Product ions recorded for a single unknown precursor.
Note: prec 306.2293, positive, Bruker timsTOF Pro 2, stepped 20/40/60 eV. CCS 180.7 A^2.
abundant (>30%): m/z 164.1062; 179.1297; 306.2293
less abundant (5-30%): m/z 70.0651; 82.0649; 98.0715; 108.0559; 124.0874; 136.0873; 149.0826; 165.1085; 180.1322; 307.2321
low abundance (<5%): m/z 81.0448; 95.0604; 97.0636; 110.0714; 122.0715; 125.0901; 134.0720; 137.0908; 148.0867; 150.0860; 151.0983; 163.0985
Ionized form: [M+H]+
Chemical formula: C16H27N5O
Structure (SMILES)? Cc1cc(N2CCN(CC(=O)N3CCCC(C)C3)CC2)n[nH]1
